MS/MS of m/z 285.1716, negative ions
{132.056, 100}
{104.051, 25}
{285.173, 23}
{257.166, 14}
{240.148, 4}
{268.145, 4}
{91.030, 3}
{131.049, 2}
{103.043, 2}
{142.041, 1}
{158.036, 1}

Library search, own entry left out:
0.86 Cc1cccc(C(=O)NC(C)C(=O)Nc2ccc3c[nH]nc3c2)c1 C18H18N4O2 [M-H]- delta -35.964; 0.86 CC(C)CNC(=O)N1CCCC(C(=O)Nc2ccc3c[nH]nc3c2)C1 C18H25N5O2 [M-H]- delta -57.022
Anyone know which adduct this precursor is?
[M-H]-
What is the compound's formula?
C16H22N4O
What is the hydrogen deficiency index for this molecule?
8
Present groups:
amide, primary amine, benzene ring, pyrazole
Putative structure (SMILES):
NC(CC1CCCCC1)C(=O)Nc1ccc2c[nH]nc2c1
MS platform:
Bruker timsTOF Pro 2
Collision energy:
40 eV
CCS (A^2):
176.4
